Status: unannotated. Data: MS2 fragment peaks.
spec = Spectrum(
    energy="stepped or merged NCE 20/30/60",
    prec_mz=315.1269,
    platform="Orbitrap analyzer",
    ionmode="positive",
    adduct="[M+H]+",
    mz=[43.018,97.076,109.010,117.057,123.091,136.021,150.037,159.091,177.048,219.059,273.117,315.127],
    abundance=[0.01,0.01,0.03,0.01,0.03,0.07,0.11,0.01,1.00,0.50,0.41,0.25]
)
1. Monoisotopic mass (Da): 314.1201
2. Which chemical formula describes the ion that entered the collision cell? C16H19N4OS+
3. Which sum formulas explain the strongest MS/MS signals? 273.117 C14H17N4S+; 219.059 C11H11N2OS+; 177.048 C9H9N2S+; 136.021 C7H6NS+
4. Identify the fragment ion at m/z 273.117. C14H17N4S+
5. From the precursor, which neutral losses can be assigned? C2H2O (ketene) to 273.117
6. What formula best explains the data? C16H18N4OS
7. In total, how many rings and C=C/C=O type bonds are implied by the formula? 10
8. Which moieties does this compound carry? amide, benzene ring, pyrazole, thiazole
9. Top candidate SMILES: CC(=O)N(CCn1nc(C)cc1C)c1nc2ccccc2s1
